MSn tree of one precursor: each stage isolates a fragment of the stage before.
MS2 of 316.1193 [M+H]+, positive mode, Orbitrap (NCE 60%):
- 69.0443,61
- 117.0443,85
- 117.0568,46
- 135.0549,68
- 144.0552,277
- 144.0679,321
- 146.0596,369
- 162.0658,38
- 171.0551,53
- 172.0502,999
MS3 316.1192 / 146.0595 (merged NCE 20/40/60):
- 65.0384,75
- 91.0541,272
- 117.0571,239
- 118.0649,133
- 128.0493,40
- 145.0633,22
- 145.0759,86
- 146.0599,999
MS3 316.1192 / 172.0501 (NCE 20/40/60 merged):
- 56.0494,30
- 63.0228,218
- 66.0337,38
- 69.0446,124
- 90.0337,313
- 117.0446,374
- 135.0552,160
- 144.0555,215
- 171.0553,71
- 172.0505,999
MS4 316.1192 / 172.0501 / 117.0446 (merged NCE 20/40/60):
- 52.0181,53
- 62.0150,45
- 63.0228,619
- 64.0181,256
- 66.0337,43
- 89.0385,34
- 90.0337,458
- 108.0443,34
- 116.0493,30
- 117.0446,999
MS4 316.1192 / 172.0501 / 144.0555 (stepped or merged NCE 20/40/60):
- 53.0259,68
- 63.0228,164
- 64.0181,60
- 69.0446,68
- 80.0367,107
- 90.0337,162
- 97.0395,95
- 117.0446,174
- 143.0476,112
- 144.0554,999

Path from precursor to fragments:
C18H14N5O+, minus C9H8N2 gives C9H6N3O+, minus C2HNO gives C7H5N2+
C18H14N5O+, minus C9H8N2 gives C9H6N3O+, minus CO gives C8H6N3+
{"formula": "C18H13N5O", "smiles": "O=C(Nc1cccc2ncccc12)c1ccc(-n2cccn2)nc1"}
